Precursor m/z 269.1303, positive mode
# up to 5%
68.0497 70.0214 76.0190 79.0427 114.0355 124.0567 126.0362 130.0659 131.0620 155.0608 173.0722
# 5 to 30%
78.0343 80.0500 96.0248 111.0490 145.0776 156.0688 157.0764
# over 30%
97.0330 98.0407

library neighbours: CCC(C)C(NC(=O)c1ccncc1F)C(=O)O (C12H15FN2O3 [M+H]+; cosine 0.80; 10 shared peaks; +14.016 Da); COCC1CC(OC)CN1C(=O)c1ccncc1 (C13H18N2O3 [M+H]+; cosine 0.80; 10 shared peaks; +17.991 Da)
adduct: [M+H]+
neutral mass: 268.1223
candidate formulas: C13H17FN2O3 (+2.6 ppm), C8H18ClFN6O (+5.8 ppm), C13H17F5 (-7.5 ppm), C21H16 (-8.1 ppm); 20 CHNOPSFCl formulas within 10 ppm
formula: C13H17FN2O3
fragments: 157.0764 C10H9N2+; 156.0688 C7H9FN2O+; 98.0407 C5H5FN+; 97.0330 C5H4FN+; 96.0248 C5H3FN+; 80.0500 C5H6N+; 78.0343 C5H4N+; 68.0497 C4H6N+
name: 3-fluoro-4-[(2S,4S)-4-methoxy-2-(methoxymethyl)pyrrolidine-1-carbonyl]pyridine
smiles: COCC1CC(OC)CN1C(=O)c1ccncc1F
instrument: Bruker timsTOF Pro 2
collision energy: 60 eV
ccs: 161.3
